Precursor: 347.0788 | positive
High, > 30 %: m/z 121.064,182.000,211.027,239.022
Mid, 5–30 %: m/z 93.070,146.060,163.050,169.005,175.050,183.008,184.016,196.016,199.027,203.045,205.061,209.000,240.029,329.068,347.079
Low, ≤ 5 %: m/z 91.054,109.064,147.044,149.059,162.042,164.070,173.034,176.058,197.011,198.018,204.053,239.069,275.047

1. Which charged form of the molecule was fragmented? [M+H]+
2. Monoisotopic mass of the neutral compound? 346.0720
3. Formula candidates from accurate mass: C17H15ClN2O4 (-1.5 ppm), C17H21Cl2FS (-2.8 ppm), C11H20Cl2N2O6 (+4.9 ppm); 54 CHNOPSFCl formulas within 5 ppm
4. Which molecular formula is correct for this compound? C17H15ClN2O4
5. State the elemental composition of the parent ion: C17H16ClN2O4+
6. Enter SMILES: Cc1ccc(OCC(=O)NN=Cc2cc3c(cc2Cl)OCO3)cc1
7. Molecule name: N'-[(6-chloro-1,3-benzodioxol-5-yl)methylene]-2-(4-methylphenoxy)acetohydrazide
8. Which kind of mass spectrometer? Orbitrap ID-X
9. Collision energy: 30% (normalized)
